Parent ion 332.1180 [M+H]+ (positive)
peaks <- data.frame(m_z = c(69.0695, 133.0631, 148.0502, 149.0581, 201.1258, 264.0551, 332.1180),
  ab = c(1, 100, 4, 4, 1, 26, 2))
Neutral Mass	331.1103
Formula	C15H17N5O2S
Smiles	O=S(=O)(Nc1cccc2cn[nH]c12)c1ccnn1CC1CCC1
Instrument	Orbitrap ID-X
Collision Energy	NCE 20
